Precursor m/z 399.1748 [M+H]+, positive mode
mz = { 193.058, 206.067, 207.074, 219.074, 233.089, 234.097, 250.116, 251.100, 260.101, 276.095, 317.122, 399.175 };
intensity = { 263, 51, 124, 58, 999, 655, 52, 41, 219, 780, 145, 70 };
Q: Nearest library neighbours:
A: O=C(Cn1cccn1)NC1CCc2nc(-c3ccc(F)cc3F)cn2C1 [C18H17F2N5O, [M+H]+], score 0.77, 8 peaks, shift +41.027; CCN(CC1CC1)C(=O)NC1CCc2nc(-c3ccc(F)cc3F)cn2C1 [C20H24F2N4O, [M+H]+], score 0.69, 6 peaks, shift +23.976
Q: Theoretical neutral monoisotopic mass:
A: 398.1667
Q: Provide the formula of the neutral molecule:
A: C20H20F2N6O
Q: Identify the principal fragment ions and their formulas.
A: 276.095 C14H12F2N3O+, 260.101 C14H12F2N3+, 250.116 C13H14F2N3+, 234.097 C13H12F2N2+, 233.089 C13H11F2N2+, 219.074 C12H9F2N2+, 207.074 C11H9F2N2+, 193.058 C10H7F2N2+
Q: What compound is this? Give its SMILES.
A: O=C(NC1CCc2nc(-c3ccc(F)cc3F)cn2C1)c1cn(C2CCC2)nn1
Q: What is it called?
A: 1-cyclobutyl-N-[2-(2,4-difluorophenyl)-5H,6H,7H,8H-imidazo[1,2-a]pyridin-6-yl]-1H-1,2,3-triazole-4-carboxamide
Q: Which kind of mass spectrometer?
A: Bruker timsTOF Pro 2
Q: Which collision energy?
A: 40 eV
Q: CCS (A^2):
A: 202.4
